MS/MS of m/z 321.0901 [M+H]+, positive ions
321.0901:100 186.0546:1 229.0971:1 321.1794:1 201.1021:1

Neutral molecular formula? C15H16N2O4S. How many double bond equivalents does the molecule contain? 9. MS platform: Orbitrap ID-X. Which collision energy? NCE 20.
